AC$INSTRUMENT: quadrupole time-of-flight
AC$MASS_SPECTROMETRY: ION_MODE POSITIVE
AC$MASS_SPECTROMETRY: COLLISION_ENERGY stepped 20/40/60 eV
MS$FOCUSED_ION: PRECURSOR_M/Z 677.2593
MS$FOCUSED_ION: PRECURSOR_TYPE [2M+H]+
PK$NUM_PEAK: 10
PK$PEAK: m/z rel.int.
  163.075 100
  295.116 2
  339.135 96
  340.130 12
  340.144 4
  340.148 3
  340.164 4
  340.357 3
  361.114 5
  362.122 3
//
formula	C19H18N2O4
fragments	339.135 C19H19N2O4+, 163.075 C10H11O2+
name	2-(2-cyanophenoxy)-N-[2-(2,3-dihydro-1,4-benzodioxin-6-yl)ethyl]acetamide
smiles	N#Cc1ccccc1OCC(=O)NCCc1ccc2c(c1)OCCO2
